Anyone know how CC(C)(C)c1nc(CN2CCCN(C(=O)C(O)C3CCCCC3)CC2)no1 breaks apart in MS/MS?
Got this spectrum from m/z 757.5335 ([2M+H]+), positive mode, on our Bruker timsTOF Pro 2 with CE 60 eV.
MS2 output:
mass_to_charge: 379.271, int: 227
mass_to_charge: 253.192, int: 999
mass_to_charge: 239.188, int: 64
mass_to_charge: 210.149, int: 165
mass_to_charge: 113.108, int: 134
CCS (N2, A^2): 285.7
